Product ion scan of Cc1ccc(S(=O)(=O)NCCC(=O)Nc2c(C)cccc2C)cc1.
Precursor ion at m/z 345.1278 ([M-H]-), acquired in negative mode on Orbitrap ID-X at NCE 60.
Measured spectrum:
(41.0030) 22 = C2HO-; (63.9622) 2 = O2S-; (79.9810) 2 = H2NO2S-; (106.0662) 20 = C7H8N-; (120.0819) 100 = C8H10N-; (170.0283) 44 = C7H8NO2S-
